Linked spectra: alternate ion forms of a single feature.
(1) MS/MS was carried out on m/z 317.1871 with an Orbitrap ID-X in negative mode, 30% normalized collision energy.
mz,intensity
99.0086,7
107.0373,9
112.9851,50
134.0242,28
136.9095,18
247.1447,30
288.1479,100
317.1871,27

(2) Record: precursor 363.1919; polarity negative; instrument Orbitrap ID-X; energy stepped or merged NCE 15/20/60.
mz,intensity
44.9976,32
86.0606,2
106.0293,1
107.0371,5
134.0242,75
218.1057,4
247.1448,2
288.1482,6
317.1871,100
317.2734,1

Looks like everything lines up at 318.1944 from 317.1871 as [M-H]-; 318.1937 from 363.1919 as [M+HCOO]- neutral.
Suggest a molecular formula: C18H26N2O3. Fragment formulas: from the [M-H]- precursor, 288.1479 C16H20N2O3-; 247.1447 C14H19N2O2-; 134.0242 C7H4NO2-; 107.0373 C6H5NO-. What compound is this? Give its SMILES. CCCC(=O)N1CCC(C(=O)Nc2ccc(OCC)cc2)CC1. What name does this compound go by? 1-butanoyl-N-(4-ethoxyphenyl)piperidine-4-carboxamide.
